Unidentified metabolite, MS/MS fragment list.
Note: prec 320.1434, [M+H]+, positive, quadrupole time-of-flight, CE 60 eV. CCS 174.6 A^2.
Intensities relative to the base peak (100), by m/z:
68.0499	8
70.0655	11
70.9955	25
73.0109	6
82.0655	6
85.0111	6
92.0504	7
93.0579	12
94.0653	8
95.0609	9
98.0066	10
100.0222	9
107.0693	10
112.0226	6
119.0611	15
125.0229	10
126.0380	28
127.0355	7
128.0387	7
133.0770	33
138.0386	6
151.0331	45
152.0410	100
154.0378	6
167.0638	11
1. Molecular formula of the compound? C16H21N3O2S
2. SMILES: C(c1csc(N(C)C2CC2)n1)N1C(=O)CC2(CCCC2)C1=O
